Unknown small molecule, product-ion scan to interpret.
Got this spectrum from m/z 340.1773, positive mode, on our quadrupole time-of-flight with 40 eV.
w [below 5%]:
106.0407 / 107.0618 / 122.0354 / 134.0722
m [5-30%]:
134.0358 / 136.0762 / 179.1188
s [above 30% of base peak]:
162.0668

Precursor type [M+H]+; M(neutral) = 340.1773 - 1.0073 = 339.1700 Da.
Of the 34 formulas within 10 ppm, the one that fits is C18H21N5O2 (+1.5 ppm, RDBE 11).
Breaking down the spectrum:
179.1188 C10H15N2O+, loss of C8H7N3O
162.0668 C8H8N3O+, loss of C10H14N2O
136.0762 C8H10NO+, loss of C10H12N4O
134.0358 C6H4N3O+, loss of C12H18N2O
Substructures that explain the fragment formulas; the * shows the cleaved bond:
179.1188 *N1CCN(c2ccc(O)cc2)CC1
162.0668 *C(=O)Nc1cnc(C2CC2)nc1
It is N-(2-cyclopropylpyrimidin-5-yl)-4-(4-hydroxyphenyl)piperazine-1-carboxamide, C18H21N5O2; SMILES string O=C(Nc1cnc(C2CC2)nc1)N1CCN(c2ccc(O)cc2)CC1.
